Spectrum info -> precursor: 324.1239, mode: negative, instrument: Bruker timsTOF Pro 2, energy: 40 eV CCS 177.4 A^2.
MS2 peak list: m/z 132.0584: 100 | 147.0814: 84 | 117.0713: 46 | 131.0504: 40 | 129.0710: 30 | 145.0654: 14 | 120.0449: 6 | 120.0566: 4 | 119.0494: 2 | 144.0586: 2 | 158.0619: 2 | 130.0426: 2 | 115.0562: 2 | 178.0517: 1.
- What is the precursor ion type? [M-H]-
- Candidate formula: C19H19NO4
- Elucidated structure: COc1cccc2c1CCN(C(=O)c1cccc(C(=O)O)c1)CC2
